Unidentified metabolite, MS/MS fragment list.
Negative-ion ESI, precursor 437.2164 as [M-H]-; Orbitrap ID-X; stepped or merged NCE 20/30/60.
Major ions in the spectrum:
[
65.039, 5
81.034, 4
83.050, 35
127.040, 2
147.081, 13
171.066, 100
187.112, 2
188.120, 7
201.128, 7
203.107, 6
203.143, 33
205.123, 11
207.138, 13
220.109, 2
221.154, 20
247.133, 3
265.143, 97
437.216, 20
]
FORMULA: C23H34O8
SMILES: CC(O)C(O)C=CC=CC(=O)OC1C=C(C(=O)O)C(O)(CO)C2(C)CCCC(C)(C)C12
